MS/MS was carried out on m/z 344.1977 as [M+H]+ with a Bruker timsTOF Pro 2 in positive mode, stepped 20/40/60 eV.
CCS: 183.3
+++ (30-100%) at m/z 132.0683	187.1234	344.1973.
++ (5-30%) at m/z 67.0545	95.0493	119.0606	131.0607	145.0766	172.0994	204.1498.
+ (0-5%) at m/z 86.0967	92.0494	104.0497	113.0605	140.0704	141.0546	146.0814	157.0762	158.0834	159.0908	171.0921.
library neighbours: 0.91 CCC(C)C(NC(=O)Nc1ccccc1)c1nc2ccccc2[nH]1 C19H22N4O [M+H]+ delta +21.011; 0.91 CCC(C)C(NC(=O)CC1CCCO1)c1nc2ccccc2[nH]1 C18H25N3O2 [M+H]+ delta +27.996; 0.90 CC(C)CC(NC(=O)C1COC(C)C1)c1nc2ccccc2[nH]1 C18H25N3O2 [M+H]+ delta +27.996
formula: C19H25N3O3
fragments: 187.1234 C12H15N2+, 132.0683 C8H8N2+, 131.0607 C8H7N2+
smiles: CCC(C)C(NC(=O)C1CCC(C(=O)O)C1)c1nc2ccccc2[nH]1
